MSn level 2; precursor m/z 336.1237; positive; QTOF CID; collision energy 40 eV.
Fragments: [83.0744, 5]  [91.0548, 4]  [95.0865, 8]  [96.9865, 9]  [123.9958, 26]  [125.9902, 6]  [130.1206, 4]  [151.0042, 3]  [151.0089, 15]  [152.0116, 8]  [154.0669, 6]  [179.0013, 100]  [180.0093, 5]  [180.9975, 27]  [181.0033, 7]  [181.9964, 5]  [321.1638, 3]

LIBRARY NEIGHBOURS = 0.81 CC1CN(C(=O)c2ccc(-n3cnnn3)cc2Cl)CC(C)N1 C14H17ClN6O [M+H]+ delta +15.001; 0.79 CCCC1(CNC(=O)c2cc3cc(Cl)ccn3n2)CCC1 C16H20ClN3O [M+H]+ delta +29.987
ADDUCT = [M+H]+
FORMULA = C15H18ClN5O2
RDBE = 9
SMILES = CC1(C)CCC(CNC(=O)c2ccc(-n3cnnn3)cc2Cl)O1
